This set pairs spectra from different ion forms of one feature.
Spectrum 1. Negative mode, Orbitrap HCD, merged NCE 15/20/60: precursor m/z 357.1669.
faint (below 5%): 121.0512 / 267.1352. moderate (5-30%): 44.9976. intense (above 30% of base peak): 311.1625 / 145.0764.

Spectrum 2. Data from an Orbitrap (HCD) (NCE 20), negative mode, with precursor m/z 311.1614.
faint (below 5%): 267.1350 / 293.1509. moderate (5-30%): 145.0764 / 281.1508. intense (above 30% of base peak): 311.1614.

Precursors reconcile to 312.1687 from 357.1669 as [M+HCOO]-, 312.1687 from 311.1614 as [M-H]-.
FORMULA: C16H20N6O
FRAGMENTS: from the [M-H]- precursor, 293.1509 C16H17N6-, 281.1508 C15H17N6-, 267.1350 C14H15N6-
SMILES: Cc1cc(C)cc(Nc2nc(NCCO)c3cnn(C)c3n2)c1
